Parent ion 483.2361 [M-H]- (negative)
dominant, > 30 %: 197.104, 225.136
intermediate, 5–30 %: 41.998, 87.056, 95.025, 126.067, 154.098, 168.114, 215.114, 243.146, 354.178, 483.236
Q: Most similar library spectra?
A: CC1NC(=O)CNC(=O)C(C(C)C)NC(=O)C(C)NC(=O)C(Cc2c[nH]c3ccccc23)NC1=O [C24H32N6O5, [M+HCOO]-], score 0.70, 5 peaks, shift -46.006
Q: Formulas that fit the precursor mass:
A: C24H32N6O5 (-0.1 ppm), C17H35ClF2N10S (+2.1 ppm), C25H41O5PS (+4.4 ppm); 97 CHNOPSFCl formulas within 5 ppm
Q: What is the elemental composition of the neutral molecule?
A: C24H32N6O5
Q: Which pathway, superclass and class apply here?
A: Amino acids and Peptides / Oligopeptides / Cyclic peptides
Q: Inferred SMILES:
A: CC1NC(=O)C(Cc2c[nH]c3ccccc23)NC(=O)C(C)NC(=O)C(C(C)C)NC(=O)CNC1=O
Q: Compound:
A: Segetalin b
Q: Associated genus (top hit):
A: Gypsophila
Q: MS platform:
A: Orbitrap ID-X, MSn scans merged into one pseudo-MS2
Q: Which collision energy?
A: NCE 20/40/45/60 merged
